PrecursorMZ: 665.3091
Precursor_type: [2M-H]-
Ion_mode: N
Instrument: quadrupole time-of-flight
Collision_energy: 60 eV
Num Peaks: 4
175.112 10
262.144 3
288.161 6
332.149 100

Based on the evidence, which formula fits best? C18H23NO5
Structure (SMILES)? Cc1ccc(C2(C(=O)N3CCOC(C(=O)O)C3)CCOCC2)cc1
